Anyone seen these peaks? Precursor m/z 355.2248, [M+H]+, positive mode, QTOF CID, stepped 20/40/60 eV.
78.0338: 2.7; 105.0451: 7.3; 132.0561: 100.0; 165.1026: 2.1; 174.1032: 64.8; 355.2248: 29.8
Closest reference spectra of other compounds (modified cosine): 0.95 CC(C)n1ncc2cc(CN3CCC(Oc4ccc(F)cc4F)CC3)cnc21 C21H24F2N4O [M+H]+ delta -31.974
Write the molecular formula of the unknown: C19H26N6O
Which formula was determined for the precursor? C19H27N6O+
Resolved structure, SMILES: c12cnn(C(C)C)c1ncc(CNC1CCCOC1c1nccn1C)c2
State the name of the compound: (2S,3S)-2-(1-methyl-1H-imidazol-2-yl)-N-{[1-(propan-2-yl)-1H-pyrazolo[3,4-b]pyridin-5-yl]methyl}oxan-3-amine
